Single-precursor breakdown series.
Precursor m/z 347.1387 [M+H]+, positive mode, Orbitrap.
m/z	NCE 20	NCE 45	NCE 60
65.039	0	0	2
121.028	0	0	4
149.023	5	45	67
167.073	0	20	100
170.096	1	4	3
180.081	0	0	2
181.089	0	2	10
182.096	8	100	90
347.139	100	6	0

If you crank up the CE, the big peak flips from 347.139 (C21H19N2O3+) to 167.073 (C12H9N+).
fragments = 182.096 C13H12N+; 167.073 C12H9N+; 149.023 C8H5O3+
formula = C21H18N2O3
smiles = O1COc2cc(C(=O)NCc3cccnc3-c3cccc(C)c3)ccc21
name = N-{[2-(3-METHYLPHENYL)PYRIDIN-3-YL]METHYL}-2H-1,3-BENZODIOXOLE-5-CARBOXAMIDE
